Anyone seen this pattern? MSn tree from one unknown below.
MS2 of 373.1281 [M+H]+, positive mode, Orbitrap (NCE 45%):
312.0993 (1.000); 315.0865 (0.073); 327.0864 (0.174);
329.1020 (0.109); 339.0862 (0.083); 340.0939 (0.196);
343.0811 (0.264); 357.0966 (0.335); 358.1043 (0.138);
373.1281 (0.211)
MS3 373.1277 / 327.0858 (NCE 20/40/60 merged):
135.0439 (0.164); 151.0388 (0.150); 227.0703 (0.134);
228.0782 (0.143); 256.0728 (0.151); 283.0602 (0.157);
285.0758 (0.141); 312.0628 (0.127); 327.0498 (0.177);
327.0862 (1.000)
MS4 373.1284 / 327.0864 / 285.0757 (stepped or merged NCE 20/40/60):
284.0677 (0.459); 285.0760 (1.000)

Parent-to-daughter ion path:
C20H21O7+, minus C2H6O gives C18H15O6+, minus C2H2O gives C16H13O5+
1. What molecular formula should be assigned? C20H20O7
2. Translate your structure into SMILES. COc1cc(OC)c2c(=O)c(OC)c(-c3ccc(OC)c(OC)c3)oc2c1
3. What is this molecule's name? Quercetin pentamethyl ether
4. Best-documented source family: Zingiberaceae
